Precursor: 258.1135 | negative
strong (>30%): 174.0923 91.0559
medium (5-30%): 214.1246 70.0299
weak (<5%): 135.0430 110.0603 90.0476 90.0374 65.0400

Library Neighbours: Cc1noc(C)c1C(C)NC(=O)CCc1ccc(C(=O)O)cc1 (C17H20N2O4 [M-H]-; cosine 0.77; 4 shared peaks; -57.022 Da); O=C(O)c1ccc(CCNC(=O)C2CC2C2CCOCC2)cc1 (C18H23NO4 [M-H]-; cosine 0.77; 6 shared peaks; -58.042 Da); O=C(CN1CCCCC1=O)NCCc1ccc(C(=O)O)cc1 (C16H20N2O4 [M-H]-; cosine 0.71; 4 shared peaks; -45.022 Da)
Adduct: [M-H]-
Candidate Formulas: C15H17NO3 (-0.3 ppm), C10H18ClN5O (+3.0 ppm), C8H14FN7O2 (+5.7 ppm), C13H16F3NO (+9.2 ppm); 14 CHNOPSFCl formulas within 10 ppm
Formula: C15H17NO3
Fragments: 214.1246 C14H16NO-; 174.0923 C11H12NO-; 91.0559 C7H7-; 70.0299 C3H4NO-
Rdbe: 8
Groups: carboxylic acid; amide; benzene ring
Smiles: O=C(O)c1ccc(CCNC(=O)C2CC=CC2)cc1
Name: 4-{2-[(cyclopent-3-en-1-yl)formamido]ethyl}benzoic acid
Instrument: Bruker timsTOF Pro 2
Collision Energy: 40 eV
Ccs: 171.3
